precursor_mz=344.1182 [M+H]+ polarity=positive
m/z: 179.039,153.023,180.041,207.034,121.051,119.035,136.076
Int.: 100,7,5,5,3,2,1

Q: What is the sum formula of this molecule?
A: C16H17N5O2S
Q: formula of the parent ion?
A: C16H18N5O2S+
Q: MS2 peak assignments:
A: 207.034 C8H7N4OS+, 179.039 C7H7N4S+, 153.023 C5H5N4S+
Q: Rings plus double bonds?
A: 11
Q: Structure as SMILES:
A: CCOc1ccccc1NC(=O)C(C)Sc1ncnc2[nH]cnc12
Q: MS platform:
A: Bruker timsTOF Pro 2
Q: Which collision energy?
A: 40 eV
Q: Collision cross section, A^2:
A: 181.9
